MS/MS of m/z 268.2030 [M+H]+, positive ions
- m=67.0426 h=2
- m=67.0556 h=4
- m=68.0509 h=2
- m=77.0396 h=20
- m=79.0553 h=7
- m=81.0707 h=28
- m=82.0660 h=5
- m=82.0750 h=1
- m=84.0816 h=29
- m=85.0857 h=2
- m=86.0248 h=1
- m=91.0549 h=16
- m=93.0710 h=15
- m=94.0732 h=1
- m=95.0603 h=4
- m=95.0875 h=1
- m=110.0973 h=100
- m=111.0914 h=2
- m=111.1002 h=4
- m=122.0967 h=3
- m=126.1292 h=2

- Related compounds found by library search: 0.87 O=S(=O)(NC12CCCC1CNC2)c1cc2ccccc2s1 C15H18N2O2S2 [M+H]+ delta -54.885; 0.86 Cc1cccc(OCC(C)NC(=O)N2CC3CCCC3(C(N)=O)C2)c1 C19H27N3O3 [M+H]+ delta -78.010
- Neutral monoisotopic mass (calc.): 267.1947
- Which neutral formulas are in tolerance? C7H25N9S (+1.3 ppm), C14H25N3O2 (+3.9 ppm), C9H26ClN7 (+7.1 ppm), C9H23F2N7 (-9.6 ppm); 6 CHNOPSFCl formulas within 10 ppm
- What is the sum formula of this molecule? C14H25N3O2
- Assigned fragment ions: 110.0973 C7H12N+; 84.0816 C5H10N+; 81.0707 C6H9+
- What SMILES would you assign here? NC1CN(C(=O)COC2CCNCC2)CC12CCC2
- Instrument: Bruker timsTOF Pro 2
- Which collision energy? 60 eV
- Collision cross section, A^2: 167.2
